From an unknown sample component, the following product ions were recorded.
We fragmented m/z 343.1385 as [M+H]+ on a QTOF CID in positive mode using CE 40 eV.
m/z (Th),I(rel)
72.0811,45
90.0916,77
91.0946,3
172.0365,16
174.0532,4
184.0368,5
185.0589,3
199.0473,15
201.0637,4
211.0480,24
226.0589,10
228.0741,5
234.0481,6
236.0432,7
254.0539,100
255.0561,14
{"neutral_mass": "342.1304", "precursor_ion": "C15H18F3N4O2+", "fragments": "254.0539 C11H7F3N3O+; 226.0589 C10H7F3N3+; 211.0480 C10H6F3N2+; 90.0916 C4H12NO+; 72.0811 C4H10N+", "formula": "C15H17F3N4O2", "rdbe": "8", "groups": "alcohol, urea, benzene ring, pyrazole, trifluoromethyl", "smiles": "CC(CO)N(C)C(=O)Nc1cnn(-c2ccc(C(F)(F)F)cc2)c1"}
